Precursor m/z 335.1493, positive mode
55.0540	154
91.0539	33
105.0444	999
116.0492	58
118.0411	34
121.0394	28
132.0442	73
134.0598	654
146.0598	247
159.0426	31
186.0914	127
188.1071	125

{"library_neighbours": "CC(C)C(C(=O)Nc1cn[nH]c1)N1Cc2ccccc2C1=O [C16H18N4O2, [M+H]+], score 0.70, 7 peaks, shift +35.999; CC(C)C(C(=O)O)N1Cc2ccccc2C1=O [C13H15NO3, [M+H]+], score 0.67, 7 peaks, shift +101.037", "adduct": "[M+H]+", "formula": "C19H18N4O2", "diagnostic_ions": "91.0539 = benzyl/tropylium", "groups": "lactam, benzene ring, pyridine", "smiles": "CC(C)C(c1nc(-c2cccnc2)no1)N1Cc2ccccc2C1=O", "instrument": "Orbitrap ID-X", "collision_energy": "NCE 60"}
